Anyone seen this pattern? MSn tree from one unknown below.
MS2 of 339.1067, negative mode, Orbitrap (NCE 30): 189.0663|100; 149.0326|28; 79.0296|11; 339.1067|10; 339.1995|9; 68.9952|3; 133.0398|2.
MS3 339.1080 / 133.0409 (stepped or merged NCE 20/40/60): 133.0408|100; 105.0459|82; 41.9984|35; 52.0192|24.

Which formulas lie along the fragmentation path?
C15H14F3N4O2-, minus C8H9F3N2O gives C7H5N2O-
- Precursor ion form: [M-H]-
- Molecular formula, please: C15H15F3N4O2
- Can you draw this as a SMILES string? CCC(=O)Nc1ccc(NC(=O)c2cc(C(F)(F)F)nn2C)cc1
